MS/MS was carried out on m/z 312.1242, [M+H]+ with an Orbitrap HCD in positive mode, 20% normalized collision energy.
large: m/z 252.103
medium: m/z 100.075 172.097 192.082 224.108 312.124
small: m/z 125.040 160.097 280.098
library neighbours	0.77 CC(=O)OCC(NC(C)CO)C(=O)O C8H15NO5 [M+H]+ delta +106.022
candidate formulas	C15H18FNO5 (+0.1 ppm), C19H13N5 (-0.6 ppm), C12H23Cl2N3O2 (+0.6 ppm), C11H17N7O2S (+1.5 ppm), C12H19F2NO6 (-3.6 ppm); 18 CHNOPSFCl formulas within 5 ppm
formula	C15H18FNO5
fragments	252.103 C13H15FNO3+, 224.108 C12H15FNO2+, 100.075 C5H10NO+
groups	ester; amide; methoxy; benzene ring; pyrrolidine; aryl fluoride
name	methyl 1-(2-(4-fluorophenoxy)acetyl)-4-methoxypyrrolidine-2-carboxylate
smiles	COC(=O)C1CC(OC)CN1C(=O)COc1ccc(F)cc1
